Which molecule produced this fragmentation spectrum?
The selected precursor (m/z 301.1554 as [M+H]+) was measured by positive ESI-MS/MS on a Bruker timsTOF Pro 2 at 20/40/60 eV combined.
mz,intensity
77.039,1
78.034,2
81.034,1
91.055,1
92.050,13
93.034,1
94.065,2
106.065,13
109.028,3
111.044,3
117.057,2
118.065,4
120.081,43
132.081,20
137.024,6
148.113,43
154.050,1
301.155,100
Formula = C17H20N2O3
Smiles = CC(C)C(CNC(=O)c1cc(O)cc(O)c1)c1cccnc1
